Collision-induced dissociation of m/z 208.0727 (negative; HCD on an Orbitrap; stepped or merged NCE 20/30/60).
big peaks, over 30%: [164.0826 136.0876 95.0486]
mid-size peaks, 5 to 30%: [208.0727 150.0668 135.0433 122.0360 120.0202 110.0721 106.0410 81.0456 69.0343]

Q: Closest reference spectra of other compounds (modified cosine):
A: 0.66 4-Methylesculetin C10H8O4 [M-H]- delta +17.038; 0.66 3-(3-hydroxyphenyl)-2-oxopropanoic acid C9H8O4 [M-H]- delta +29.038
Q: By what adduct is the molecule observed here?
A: [M-H]-
Q: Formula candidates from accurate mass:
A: C9H11N3O3 (-0.3 ppm), C7H13F2N3S (+0.7 ppm)
Q: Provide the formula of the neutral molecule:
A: C9H11N3O3
Q: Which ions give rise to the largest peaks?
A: 164.0826 C8H10N3O-; 136.0876 C7H10N3-; 135.0433 C6H5N3O-; 120.0202 C5H2N3O-; 110.0721 C5H8N3-; 106.0410 C5H4N3-; 95.0486 C4H5N3-; 69.0343 C4H5O-
Q: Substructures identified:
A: carboxylic acid, lactam, pyrazole
Q: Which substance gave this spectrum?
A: 2-{2-methyl-5-oxo-4H,5H,6H,7H-pyrazolo[1,5-a]pyrimidin-4-yl}acetic acid
Q: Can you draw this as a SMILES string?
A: N1(CC(=O)O)C(=O)CCn2nc(C)cc21
